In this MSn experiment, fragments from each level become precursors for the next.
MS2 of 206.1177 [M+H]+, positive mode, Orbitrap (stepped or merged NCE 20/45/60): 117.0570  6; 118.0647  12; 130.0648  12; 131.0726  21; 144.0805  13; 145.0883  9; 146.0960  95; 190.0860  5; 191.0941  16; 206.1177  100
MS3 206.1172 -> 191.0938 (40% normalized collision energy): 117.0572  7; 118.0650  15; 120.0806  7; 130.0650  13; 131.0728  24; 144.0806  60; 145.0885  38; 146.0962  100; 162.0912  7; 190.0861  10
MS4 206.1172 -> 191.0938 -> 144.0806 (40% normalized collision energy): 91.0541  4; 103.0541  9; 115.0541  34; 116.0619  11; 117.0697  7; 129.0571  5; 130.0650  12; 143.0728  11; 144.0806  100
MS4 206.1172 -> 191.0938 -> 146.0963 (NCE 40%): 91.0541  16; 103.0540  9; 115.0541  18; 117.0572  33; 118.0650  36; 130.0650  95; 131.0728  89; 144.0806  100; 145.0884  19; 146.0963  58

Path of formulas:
C12H16NO2+ -(CH3)-> C11H13NO2+ -(CH3O2)-> C10H10N+
C12H16NO2+ -(CH3)-> C11H13NO2+ -(CHO2)-> C10H12N+
{"formula": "C12H15NO2", "smiles": "CN(C)c1ccc(C2(C(=O)O)CC2)cc1"}
